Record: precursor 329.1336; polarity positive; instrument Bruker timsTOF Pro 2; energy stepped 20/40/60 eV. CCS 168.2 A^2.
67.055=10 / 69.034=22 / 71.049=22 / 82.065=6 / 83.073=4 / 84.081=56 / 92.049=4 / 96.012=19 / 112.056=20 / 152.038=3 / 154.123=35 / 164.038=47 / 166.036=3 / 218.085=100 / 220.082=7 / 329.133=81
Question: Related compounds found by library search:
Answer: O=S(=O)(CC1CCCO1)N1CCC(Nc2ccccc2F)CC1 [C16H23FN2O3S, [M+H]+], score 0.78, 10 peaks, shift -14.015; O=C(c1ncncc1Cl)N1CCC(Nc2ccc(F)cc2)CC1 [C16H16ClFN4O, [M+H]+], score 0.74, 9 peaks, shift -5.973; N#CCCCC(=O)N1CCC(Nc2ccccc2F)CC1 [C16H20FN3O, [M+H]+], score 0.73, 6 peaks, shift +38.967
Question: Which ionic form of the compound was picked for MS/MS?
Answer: [M+H]+
Question: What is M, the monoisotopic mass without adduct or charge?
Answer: 328.1257
Question: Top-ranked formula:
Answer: C15H21FN2O3S
Question: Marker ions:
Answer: 84.081 = tetrahydropyridinium (piperidine type)
Question: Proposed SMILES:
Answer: O=S(=O)(C1CCOC1)N1CCC(Nc2ccccc2F)CC1
